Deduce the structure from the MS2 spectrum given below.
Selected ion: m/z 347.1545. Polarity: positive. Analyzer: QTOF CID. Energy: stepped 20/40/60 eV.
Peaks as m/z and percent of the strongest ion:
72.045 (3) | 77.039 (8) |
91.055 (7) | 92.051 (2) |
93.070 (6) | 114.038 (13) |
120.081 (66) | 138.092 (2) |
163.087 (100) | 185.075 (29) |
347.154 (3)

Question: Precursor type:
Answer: [M+H]+
Question: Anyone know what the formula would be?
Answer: C17H22N4O2S
Question: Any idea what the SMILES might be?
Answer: CCc1ccnc(CNC(=O)N2CCOC(c3nc(C)cs3)C2)c1
Question: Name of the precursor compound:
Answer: N-[(4-ethylpyridin-2-yl)methyl]-2-(4-methyl-1,3-thiazol-2-yl)morpholine-4-carboxamide
